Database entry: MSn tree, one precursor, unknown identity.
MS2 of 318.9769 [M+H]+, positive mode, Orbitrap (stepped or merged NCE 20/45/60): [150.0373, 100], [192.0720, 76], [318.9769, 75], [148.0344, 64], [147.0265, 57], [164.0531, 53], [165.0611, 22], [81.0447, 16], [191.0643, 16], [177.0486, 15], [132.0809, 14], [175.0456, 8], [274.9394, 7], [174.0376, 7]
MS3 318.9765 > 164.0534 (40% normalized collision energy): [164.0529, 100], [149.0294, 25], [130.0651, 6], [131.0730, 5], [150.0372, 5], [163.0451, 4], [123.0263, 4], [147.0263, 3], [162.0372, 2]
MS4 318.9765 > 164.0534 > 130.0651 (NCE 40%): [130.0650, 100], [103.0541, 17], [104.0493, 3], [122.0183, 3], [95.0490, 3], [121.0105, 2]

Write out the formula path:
C10H12IN2S+ -(CH2IN)-> C9H10NS+ -(H2S)-> C9H8N+
Identify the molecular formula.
C10H11IN2S
Structural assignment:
Cc1sc(C)c(C2C=CNC=N2)c1I
What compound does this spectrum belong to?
6-(4-iodo-2,5-dimethyl-3-thienyl)-1,6-dihydropyrimidine
